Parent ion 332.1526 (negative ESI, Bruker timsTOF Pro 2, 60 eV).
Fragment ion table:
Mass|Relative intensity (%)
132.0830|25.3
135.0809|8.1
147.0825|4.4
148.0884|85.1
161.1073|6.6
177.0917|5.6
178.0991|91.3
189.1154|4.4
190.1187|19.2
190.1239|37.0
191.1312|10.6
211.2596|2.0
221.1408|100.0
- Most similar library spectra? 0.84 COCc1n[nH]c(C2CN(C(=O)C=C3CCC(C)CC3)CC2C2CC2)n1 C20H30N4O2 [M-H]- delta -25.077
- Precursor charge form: [M-H]-
- What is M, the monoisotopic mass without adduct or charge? 333.1601
- Possible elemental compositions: C16H20FN5O2 (-0.7 ppm), C19H19N5O (+2.8 ppm), C10H22F3N5O4 (-7.5 ppm), C8H25ClFN9S (-8.2 ppm), C12H26ClF2N3O3 (-9.6 ppm); 36 CHNOPSFCl formulas within 10 ppm
- Chemical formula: C16H20FN5O2
- Assigned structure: COCc1n[nH]c(C2CN(C(=O)c3cc(F)c[nH]3)CC2C2CC2)n1
